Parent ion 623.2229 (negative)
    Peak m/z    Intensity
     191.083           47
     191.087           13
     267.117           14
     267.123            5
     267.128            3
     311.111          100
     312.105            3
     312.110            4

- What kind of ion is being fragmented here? [2M-H]-
- Exact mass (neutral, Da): 312.1144
- Which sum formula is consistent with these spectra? C14H20N2O4S
- Structure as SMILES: CN(C1CCN(C)CC1)S(=O)(=O)c1cccc(C(=O)O)c1
- Give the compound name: 3-[methyl(1-methylpiperidin-4-yl)sulfamoyl]benzoic acid
- MS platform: Bruker timsTOF Pro 2
- Which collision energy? 20/40/60 eV combined
- Collision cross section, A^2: 239.3
